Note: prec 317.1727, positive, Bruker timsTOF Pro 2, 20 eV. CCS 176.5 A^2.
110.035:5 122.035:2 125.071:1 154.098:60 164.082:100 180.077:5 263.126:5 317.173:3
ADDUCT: [M+H]+
FORMULA: C15H20N6O2
SMILES: o1nc(C)nc1C1CCN(C(=O)Nc2ccnn2C2CCC2)C1
